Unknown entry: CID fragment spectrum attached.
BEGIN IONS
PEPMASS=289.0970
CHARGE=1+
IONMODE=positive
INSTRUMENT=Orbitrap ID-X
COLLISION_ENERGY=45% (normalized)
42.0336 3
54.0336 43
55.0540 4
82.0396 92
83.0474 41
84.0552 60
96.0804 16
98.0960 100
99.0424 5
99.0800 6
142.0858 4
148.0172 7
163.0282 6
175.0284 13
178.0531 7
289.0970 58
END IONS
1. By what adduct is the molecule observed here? [M+H]+
2. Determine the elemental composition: C10H16N4O4S
3. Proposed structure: Cn1nncc1S(=O)(=O)N1CCC(C)(C)C1C(=O)O
